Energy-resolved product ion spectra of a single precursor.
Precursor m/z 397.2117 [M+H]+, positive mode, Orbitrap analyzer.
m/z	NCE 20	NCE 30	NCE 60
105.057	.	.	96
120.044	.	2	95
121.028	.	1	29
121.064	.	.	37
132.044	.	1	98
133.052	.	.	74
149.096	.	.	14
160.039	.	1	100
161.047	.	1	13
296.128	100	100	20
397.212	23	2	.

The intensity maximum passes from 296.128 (C18H18NO3+) at low energy to 160.039 (C9H6NO2+) at high energy.
{"fragments": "296.128 C18H18NO3+; 161.047 C9H7NO2+; 160.039 C9H6NO2+; 149.096 C10H13O+; 133.052 C8H7NO+; 132.044 C8H6NO+; 121.064 C8H9O+; 120.044 C7H6NO+", "formula": "C23H28N2O4", "smiles": "CC(C)c1ccccc1OCC(=O)Nc1ccc(C(=O)NCC2CCCO2)cc1", "name": "4-{[(2-isopropylphenoxy)acetyl]amino}-N-(tetrahydro-2-furanylmethyl)benzamide"}
